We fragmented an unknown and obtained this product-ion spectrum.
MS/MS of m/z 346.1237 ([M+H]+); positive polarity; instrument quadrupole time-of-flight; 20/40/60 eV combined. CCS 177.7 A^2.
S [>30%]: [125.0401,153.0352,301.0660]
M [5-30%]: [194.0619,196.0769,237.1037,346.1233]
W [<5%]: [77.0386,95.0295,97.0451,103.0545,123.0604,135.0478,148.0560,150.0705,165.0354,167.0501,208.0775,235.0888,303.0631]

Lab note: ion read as [M+H]+, so M = 346.1237 - 1.0073 = 345.1164 Da.
Mass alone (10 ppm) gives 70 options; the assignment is C14H20FN3O4S, error +1.6 ppm, RDBE 6.
Which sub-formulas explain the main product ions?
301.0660 C12H14FN2O4S+, loss of dimethylamine or ethylamine (C2H7N)
237.1037 C12H14FN2O2+, loss of C2H7NO2S
196.0769 C10H11FNO2+, loss of C4H10N2O2S
194.0619 C10H9FNO2+, loss of C4H12N2O2S
153.0352 C8H6FO2+, loss of C6H15N3O2S
125.0401 C7H6FO+, loss of C7H15N3O3S
77.0386 C6H5+, loss of C8H16FN3O4S; phenyl
Annotated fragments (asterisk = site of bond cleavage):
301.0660 *S(=O)(=O)N1CCN(Cc2ccc(C(=O)O)cc2F)CC1
237.1037 *N1CCN(Cc2ccc(C(=O)O)cc2F)CC1
153.0352 *Cc1ccc(C(=O)O)cc1F
125.0401 *C(=O)c1ccc(*)c(F)c1
The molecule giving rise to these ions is CN(C)S(=O)(=O)N1CCN(Cc2ccc(C(=O)O)cc2F)CC1 (C14H20FN3O4S).
Other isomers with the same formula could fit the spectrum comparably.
